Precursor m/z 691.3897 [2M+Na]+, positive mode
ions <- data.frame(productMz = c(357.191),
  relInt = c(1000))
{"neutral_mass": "334.2005", "formula": "C17H26N4O3", "instrument": "Bruker timsTOF Pro 2", "collision_energy": "60 eV", "ccs": "250.1"}
